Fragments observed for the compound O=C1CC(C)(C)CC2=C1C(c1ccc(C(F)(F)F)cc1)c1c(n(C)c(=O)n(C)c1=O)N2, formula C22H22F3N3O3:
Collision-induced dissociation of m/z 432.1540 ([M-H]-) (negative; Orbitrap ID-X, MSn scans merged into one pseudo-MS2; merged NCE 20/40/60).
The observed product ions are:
41.998, 100; 68.996, 206; 145.027, 1000; 168.069, 60; 170.048, 230
189.017, 69; 189.054, 78; 198.043, 108; 204.078, 190; 253.086, 145
255.065, 325; 268.109, 637; 270.088, 728; 286.119, 661; 318.111, 80
432.154, 197
